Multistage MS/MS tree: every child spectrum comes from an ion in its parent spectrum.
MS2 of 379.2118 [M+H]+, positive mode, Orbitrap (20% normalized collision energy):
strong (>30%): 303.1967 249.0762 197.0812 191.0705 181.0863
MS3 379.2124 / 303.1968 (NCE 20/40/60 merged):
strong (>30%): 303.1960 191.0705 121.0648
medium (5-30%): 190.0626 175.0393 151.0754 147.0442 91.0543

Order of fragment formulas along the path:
C21H31O6+, minus C2H4O3 gives C19H27O3+
FORMULA: C21H30O6
SMILES: CCCCCCCCCC(=CC1=C(C)C(=O)C(OC)=C(OC)C1=O)C(=O)O
